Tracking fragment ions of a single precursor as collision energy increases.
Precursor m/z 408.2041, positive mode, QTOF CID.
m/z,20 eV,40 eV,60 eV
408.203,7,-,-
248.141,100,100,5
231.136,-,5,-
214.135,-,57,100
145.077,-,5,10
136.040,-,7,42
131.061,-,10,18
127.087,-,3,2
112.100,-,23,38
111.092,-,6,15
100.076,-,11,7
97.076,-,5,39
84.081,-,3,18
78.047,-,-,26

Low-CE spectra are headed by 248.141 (C13H18N3O2+); high-CE spectra are headed by 214.135 (C13H16N3+).
Precursor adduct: [M+H]+. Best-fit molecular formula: C22H25N5O3. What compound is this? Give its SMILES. Cc1ccc(-c2noc(C(C)N3CCN(Cc4ccccc4[N+](=O)[O-])CC3)n2)cc1.
